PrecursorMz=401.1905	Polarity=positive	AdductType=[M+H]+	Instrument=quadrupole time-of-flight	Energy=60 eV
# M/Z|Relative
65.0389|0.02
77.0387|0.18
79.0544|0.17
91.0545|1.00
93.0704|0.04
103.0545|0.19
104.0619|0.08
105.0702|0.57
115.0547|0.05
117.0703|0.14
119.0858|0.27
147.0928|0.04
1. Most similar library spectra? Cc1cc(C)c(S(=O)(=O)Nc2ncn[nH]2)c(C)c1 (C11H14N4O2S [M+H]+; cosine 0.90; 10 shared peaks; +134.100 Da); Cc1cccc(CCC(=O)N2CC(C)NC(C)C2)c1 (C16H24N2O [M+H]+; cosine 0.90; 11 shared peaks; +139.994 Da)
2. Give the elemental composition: C22H28N2O3S
3. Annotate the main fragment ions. 119.0858 C9H11+; 105.0702 C8H9+; 91.0545 C7H7+
4. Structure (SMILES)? CC(C)c1ccc(S(=O)(=O)NCC2CC(=O)N(CCc3ccccc3)C2)cc1
